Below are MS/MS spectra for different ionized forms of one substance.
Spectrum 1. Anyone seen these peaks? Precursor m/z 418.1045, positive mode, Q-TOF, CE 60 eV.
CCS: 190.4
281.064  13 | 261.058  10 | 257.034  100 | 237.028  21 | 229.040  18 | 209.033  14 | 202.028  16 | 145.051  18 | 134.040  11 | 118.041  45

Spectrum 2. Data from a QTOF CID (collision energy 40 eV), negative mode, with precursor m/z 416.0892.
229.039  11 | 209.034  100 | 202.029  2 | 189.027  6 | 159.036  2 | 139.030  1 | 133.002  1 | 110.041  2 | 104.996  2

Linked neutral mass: 417.0972 from 418.1045 as [M+H]+, 417.0965 from 416.0892 as [M-H]-
FORMULA	C18H11F4N7O
FRAGMENTS	from the [M-H]- precursor, 229.039 C10H5F4N2-, 209.034 C10H4F3N2-, 189.027 C10H3F2N2-
SMILES	O=C(Nc1ccc(-n2nccn2)nc1)c1cnn(-c2ccccc2F)c1C(F)(F)F
NAME	1-(2-fluorophenyl)-N-[6-(2H-1,2,3-triazol-2-yl)pyridin-3-yl]-5-(trifluoromethyl)-1H-pyrazole-4-carboxamide
